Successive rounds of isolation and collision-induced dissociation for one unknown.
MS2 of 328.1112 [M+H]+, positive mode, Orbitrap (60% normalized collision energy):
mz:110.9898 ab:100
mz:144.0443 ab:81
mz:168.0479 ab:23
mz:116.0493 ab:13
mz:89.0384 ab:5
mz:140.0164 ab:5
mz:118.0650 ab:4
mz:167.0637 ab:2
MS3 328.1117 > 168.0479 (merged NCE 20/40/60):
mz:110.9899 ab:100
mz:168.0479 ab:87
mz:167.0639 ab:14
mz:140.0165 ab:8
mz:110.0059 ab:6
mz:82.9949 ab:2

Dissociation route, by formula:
C17H18N3O2S+ -(C9H8N2O)-> C8H10NOS+
1. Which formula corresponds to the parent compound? C17H17N3O2S
2. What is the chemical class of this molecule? Indolecarboxylic acids and derivatives
3. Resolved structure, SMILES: O=C(NCCCNC(=O)c1cccs1)c1cc2ccccc2[nH]1
